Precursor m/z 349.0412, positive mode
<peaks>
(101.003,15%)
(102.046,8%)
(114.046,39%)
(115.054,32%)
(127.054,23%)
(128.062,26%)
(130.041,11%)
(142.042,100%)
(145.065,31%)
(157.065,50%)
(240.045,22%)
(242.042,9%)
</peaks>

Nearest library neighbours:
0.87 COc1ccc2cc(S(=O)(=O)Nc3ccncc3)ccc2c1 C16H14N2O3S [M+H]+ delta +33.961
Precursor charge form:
[M+H]+
Molecular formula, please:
C16H13ClN2O3S
Identify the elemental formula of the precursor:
C16H14ClN2O3S+
Annotate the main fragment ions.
157.065 C11H9O+; 145.065 C10H9O+; 128.062 C10H8+; 127.054 C10H7+; 115.054 C9H7+; 114.046 C9H6+
Which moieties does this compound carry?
methoxy, sulfonamide, benzene ring, pyridine, aryl chloride
Structural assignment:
COc1ccc2cc(S(=O)(=O)Nc3ccc(Cl)cn3)ccc2c1
Instrument:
Bruker timsTOF Pro 2
Energy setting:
60 eV
Collision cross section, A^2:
181.1
